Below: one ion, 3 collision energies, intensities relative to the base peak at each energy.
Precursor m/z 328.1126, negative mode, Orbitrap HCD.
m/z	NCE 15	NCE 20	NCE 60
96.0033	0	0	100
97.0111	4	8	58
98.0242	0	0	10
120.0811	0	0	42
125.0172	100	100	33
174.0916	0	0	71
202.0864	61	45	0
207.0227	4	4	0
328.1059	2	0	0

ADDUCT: [M-H]-
FRAGMENTS: 202.0864 C12H12NO2-, 174.0916 C11H12NO-, 120.0811 C8H10N-, 98.0242 C4H4NO2-
FORMULA: C17H19N3O2S
SMILES: c1(C)cc(NC(=O)CCC(=O)NN=Cc2cccs2)ccc1C
